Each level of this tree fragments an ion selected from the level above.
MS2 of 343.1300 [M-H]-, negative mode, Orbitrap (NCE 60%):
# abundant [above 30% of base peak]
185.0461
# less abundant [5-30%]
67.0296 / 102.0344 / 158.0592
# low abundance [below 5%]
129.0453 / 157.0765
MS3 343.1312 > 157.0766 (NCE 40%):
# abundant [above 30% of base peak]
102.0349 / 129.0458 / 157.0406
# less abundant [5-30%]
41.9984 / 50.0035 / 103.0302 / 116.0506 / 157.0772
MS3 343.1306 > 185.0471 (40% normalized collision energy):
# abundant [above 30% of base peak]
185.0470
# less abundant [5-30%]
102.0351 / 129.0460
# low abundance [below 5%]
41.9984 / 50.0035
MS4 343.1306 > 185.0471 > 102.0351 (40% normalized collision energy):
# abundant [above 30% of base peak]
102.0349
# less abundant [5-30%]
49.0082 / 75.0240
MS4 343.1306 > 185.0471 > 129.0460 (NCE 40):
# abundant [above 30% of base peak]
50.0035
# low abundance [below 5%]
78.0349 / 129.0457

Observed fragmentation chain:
C19H15N6O- -(C9H6N4O)-> C10H9N2-
C19H15N6O- -(C10H10N2)-> C9H5N4O- -(C2HN3O)-> C7H4N-
C19H15N6O- -(C10H10N2)-> C9H5N4O- -(CN2O)-> C8H5N2-
{"formula": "C19H16N6O", "smiles": "O=C(Nc1cc(-c2ccncc2)[nH]n1)c1ccc(Cn2cccn2)cc1", "name": "4-[(1H-pyrazol-1-yl)methyl]-N-[3-(pyridin-4-yl)-1H-pyrazol-5-yl]benzamide"}
